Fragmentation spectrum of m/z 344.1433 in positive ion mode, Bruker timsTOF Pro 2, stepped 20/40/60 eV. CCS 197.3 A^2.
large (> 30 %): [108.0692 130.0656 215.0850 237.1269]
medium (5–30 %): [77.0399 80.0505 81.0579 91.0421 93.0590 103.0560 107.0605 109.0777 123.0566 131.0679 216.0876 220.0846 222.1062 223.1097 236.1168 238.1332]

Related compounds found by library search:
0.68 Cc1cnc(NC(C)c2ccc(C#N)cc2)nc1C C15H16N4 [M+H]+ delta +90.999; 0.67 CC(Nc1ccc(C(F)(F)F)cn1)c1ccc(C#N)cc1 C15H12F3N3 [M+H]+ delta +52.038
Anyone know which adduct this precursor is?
[M+H]+
Possible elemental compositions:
C18H21N3O2S (+1.7 ppm), C10H25N5O4S2 (+3.6 ppm), C9H20F2N7O3P (+7.8 ppm), C15H22ClF4NO (+10.0 ppm); 59 CHNOPSFCl formulas within 10 ppm
Which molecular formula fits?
C18H21N3O2S
Molecular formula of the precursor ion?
C18H22N3O2S+
Unsaturation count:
10
Substructure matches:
aniline nitrogen, nitrile, sulfonamide, benzene ring
Translate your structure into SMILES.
c1ccc(NS(=O)(=O)CCC)cc1NC(C)c1cccc(C#N)c1
